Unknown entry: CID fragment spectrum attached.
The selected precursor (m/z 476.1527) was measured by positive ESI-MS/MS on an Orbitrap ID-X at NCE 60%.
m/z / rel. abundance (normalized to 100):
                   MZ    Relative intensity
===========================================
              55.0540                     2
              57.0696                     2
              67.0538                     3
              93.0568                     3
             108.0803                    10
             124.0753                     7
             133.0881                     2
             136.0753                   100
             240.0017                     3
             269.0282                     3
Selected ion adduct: [M+H]+. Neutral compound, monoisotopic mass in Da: 475.1471. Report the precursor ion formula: C23H31BrN3O3+. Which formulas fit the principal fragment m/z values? 136.0753 C8H10NO+; 124.0753 C7H10NO+; 108.0803 C7H10N+. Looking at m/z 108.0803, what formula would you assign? C7H10N+. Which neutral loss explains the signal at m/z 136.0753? C15H21BrN2O2. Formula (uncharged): C23H30BrN3O3. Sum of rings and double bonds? 10. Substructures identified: amide, aniline nitrogen, benzene ring, pyridine, aryl bromide. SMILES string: N(Cc1c(C)cc(C)[nH]c1=O)C(=O)c1cc(Br)cc(N(CC)C2CCOCC2)c1C.
